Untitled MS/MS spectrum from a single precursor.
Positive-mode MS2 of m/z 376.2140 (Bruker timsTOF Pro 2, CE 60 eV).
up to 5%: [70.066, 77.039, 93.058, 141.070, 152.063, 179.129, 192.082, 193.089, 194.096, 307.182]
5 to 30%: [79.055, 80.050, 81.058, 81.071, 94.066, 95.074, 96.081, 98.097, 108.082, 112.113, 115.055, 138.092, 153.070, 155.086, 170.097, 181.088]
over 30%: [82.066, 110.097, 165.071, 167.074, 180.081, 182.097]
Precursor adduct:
[M+H]+
Identify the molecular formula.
C22H25N5O
Assigned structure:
O=C(CN1CCC(Cn2ccnn2)CC1)Nc1ccccc1-c1ccccc1
